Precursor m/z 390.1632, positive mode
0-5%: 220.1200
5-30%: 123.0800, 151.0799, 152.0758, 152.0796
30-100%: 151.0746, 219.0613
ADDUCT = [M+H]+
CANDIDATE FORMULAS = C20H21F2N3O3 (+2.1 ppm), C15H24FN5O4S (+6.7 ppm), C16H17F2N9O (+9.0 ppm); 102 CHNOPSFCl formulas within 10 ppm
FORMULA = C20H21F2N3O3
FRAGMENTS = 219.0613 C13H9F2O+
NAME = 4-ethyl-N-{[3-fluoro-4-(2-fluorophenoxy)phenyl]methyl}-3-oxopiperazine-1-carboxamide
SMILES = CCN1CCN(C(=O)NCc2ccc(Oc3ccccc3F)c(F)c2)CC1=O
INSTRUMENT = Bruker timsTOF Pro 2
COLLISION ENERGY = 20 eV
CCS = 247.3
